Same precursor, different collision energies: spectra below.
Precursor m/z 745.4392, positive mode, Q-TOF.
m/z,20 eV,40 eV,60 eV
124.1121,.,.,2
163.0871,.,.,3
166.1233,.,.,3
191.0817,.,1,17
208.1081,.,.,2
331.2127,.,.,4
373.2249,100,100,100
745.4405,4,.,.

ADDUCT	[2M+H]+
FRAGMENTS	373.2249 C20H29N4O3+; 191.0817 C10H11N2O2+
FORMULA	C20H28N4O3
SMILES	CC(=O)N1CC2CCCC(NC(=O)c3cncc(N4CCOCC4)c3)C2C1
